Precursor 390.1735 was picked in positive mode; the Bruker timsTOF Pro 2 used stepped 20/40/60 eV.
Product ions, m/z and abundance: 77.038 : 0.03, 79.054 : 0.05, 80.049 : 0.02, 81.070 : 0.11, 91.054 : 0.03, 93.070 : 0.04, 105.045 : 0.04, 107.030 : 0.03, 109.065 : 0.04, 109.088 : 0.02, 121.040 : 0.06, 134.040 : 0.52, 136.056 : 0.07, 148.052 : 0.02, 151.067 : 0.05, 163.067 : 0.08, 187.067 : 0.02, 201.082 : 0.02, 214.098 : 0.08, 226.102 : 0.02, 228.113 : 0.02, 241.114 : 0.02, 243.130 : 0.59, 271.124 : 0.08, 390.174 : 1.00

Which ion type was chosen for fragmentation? [M+H]+
Mass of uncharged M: 389.1652
Formula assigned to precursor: C22H21FN5O+
Major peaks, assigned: 271.124 C16H16FN2O+, 243.130 C15H16FN2+, 163.067 C9H8FN2+, 134.040 C8H5FN+, 81.070 C6H9+
State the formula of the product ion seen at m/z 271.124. C16H16FN2O+
Loss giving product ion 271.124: C6H5N3
Elemental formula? C22H20FN5O
Rings/DBs: 15
Functional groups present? tertiary amine; nitrile; benzene ring; pyridine; pyrrolidine; aryl fluoride
Translate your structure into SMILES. N#Cc1ccc(F)cc1CN1CC2CCCC2(c2nc(-c3cccnc3)no2)C1
